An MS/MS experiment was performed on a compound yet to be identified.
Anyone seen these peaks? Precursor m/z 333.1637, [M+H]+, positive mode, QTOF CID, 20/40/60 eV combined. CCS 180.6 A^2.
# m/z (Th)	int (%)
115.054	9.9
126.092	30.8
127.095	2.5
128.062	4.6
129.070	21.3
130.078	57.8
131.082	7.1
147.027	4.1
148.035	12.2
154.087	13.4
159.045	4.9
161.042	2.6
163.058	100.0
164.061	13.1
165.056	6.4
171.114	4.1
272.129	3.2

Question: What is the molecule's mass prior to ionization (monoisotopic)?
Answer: 332.1558
Question: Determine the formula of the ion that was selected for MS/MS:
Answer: C18H25N2O2S+
Question: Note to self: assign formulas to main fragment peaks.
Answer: 163.058 C10H11S+; 130.078 C10H10+; 126.092 C7H12NO+
Question: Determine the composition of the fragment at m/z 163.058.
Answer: C10H11S+
Question: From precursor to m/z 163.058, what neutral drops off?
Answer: C8H14N2O2
Question: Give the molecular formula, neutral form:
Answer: C18H24N2O2S
Question: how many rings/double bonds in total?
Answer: 8
Question: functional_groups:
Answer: amide, lactam, thioether, benzene ring
Question: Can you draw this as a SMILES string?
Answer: CCC(C(=O)NC1CCSc2ccc(C)cc21)N1CCCC1=O
Question: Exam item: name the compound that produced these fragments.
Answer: N-(6-methyl-3,4-dihydro-2H-1-benzothiopyran-4-yl)-2-(2-oxopyrrolidin-1-yl)butanamide
